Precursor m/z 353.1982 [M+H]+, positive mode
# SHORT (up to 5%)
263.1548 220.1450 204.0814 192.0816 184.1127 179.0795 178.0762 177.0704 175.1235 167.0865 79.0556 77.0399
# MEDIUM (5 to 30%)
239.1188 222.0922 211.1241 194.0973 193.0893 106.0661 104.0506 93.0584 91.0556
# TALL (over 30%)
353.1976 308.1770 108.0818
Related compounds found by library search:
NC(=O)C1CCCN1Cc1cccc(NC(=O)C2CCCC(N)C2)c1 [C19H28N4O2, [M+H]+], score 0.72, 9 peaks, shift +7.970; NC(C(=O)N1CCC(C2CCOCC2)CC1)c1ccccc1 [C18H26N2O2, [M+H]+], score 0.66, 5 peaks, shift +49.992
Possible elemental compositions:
C11H26FN8O2P (+2.5 ppm), C20H24N4O2 (+2.8 ppm), C14H29ClN4O4 (+9.1 ppm); 39 CHNOPSFCl formulas within 10 ppm
Chemical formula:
C20H24N4O2
Groups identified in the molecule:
amide; primary amine; tertiary amine; benzene ring; pyrrolidine
Translate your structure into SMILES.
NC(=O)C1CCCN1Cc1cccc(NC(=O)C(N)c2ccccc2)c1
Identify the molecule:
1-{[3-(2-amino-2-phenylacetamido)phenyl]methyl}pyrrolidine-2-carboxamide
Instrument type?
Bruker timsTOF Pro 2
CE:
20/40/60 eV combined
Collision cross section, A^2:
185.5
